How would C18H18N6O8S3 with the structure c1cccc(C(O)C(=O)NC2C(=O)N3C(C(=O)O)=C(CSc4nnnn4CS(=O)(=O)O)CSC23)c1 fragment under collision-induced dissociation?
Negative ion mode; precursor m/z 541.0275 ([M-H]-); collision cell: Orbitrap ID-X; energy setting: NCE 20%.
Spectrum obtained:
strong (>30%): 134.9865 194.9645 262.0067
medium (5-30%): 72.9864 80.9648 [HO3S-] 102.9968 135.9820 190.0507 [C10H8NO3-] 190.9276 217.0612 497.0365 [C17H17N6O6S3-] 541.0276 [C18H17N6O8S3-]
